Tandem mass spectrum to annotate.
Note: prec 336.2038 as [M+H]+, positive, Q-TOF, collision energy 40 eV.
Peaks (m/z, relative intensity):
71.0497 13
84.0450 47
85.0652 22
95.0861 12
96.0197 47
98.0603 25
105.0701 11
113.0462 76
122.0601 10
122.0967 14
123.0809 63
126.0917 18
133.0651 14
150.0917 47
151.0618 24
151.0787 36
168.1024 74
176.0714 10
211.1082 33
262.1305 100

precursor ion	C16H26N5O3+
fragments	262.1305 C12H16N5O2+, 168.1024 C9H14NO2+, 113.0462 C3H5N4O+
formula	C16H25N5O3
smiles	CC(C)(C)n1cnc(C(=O)NC2CCC(=O)NC2C2CCCO2)n1
name	1-tert-butyl-N-[6-oxo-2-(oxolan-2-yl)piperidin-3-yl]-1H-1,2,4-triazole-3-carboxamide
